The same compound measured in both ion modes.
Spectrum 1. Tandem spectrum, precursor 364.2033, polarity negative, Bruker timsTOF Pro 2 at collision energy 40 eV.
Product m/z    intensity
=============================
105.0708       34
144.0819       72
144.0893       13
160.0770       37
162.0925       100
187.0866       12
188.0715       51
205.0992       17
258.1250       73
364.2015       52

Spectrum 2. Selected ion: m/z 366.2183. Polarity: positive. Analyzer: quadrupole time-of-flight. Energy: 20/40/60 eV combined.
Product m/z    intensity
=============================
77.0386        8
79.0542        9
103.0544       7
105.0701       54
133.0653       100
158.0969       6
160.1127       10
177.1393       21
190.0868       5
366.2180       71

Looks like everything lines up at 365.2106 from 364.2033 as [M-H]-, 365.2110 from 366.2183 as [M+H]+ neutral.
FORMULA: C22H27N3O2
FRAGMENTS: from the [M+H]+ precursor, 177.1393 C11H17N2+; 160.1127 C11H14N+; 133.0653 C9H9O+; 105.0701 C8H9+; 79.0542 C6H7+
NAME: 2-[(3,5-dimethylphenyl)formamido]-N-[(1-phenylpyrrolidin-3-yl)methyl]acetamide
SMILES: Cc1cc(C)cc(C(=O)NCC(=O)NCC2CCN(c3ccccc3)C2)c1
